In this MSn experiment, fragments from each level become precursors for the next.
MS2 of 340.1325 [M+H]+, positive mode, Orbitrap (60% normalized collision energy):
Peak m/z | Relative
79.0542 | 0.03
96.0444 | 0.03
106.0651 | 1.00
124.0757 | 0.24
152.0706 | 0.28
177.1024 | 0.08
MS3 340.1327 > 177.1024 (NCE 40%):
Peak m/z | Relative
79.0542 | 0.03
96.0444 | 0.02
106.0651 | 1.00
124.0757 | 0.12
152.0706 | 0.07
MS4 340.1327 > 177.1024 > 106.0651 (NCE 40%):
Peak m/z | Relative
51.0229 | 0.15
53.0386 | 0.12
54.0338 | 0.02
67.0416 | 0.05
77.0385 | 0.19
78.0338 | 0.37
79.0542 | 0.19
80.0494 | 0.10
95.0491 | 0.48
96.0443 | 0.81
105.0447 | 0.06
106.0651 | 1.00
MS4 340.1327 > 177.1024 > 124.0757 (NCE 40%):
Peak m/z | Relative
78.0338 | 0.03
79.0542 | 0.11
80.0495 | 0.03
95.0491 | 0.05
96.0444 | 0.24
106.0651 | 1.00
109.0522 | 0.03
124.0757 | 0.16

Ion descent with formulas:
C15H22N3O4S+ -(C5H9NO3S)-> C10H13N2O+ -(C3H5NO)-> C7H8N+
C15H22N3O4S+ -(C5H9NO3S)-> C10H13N2O+ -(C3H3N)-> C7H10NO+
Which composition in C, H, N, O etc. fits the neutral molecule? C15H21N3O4S. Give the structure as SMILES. CCc1cccnc1C(=O)NC(C)C(=O)N1CCS(=O)(=O)CC1.
